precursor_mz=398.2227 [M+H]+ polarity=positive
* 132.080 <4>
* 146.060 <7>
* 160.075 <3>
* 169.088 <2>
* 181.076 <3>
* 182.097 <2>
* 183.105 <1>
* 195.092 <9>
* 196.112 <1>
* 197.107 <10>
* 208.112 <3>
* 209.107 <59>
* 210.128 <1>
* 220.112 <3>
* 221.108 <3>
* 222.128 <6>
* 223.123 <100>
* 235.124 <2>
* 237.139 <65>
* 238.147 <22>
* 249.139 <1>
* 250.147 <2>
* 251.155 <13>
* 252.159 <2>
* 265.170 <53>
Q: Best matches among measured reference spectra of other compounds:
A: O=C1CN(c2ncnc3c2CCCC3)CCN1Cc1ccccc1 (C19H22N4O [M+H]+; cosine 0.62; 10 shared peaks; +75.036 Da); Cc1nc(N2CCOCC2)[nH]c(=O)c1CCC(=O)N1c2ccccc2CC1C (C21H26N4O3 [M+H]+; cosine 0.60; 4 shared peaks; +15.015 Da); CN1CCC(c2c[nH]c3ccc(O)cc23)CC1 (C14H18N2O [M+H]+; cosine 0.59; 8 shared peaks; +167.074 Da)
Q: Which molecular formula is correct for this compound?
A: C26H27N3O
Q: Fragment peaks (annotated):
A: 237.139 C16H17N2+, 223.123 C15H15N2+, 209.107 C14H13N2+
Q: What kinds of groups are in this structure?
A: aniline nitrogen, benzene ring, pyridine, indole
Q: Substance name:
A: STAT5-IN-2
Q: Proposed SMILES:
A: CC1(C)CCN(CCOc2ccc3[nH]ccc3c2)c2ccc(-c3cccnc3)cc21
Q: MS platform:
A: Orbitrap ID-X
Q: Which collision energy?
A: 60% (normalized)
